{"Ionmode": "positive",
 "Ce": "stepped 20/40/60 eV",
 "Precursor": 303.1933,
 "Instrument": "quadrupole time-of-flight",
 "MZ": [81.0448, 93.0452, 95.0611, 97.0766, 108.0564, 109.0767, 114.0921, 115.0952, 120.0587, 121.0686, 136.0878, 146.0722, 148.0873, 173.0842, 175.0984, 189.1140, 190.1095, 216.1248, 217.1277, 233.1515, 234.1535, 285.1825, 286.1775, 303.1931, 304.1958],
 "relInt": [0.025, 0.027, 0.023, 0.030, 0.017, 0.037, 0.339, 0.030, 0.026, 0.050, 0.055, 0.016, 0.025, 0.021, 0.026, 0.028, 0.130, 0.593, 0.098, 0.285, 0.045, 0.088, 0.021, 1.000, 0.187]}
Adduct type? [M+H]+. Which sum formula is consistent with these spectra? C15H22N6O. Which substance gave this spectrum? N-(2-{[6-(3,5-dimethyl-1H-pyrazol-1-yl)pyrazin-2-yl]amino}ethyl)-2-methylpropanamide. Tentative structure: Cc1cc(C)n(-c2cncc(NCCNC(=O)C(C)C)n2)n1.
